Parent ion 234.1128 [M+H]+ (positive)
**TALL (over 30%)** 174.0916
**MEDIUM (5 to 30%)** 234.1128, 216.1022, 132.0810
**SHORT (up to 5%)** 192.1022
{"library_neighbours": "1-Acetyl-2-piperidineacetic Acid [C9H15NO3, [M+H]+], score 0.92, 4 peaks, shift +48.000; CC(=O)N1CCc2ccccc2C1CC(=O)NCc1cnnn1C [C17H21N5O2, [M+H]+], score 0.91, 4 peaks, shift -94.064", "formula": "C13H15NO3", "fragments": "216.1022 C13H14NO2+, 174.0916 C11H12NO+, 132.0810 C9H10N+", "smiles": "CC(=O)N1CCc2ccccc2C1CC(=O)O", "instrument": "Orbitrap ID-X", "collision_energy": "NCE 15"}
